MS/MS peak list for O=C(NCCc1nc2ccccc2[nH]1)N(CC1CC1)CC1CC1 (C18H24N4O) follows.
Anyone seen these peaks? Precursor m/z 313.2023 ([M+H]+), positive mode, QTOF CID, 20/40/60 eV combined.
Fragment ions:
188.0824:999[C10H10N3O+] 145.0767:296[C9H9N2+] 132.0687:197[C8H8N2+] 126.1283:176[C8H16N+] 92.0499:40[C6H6N+] 131.0610:31[C8H7N2+]
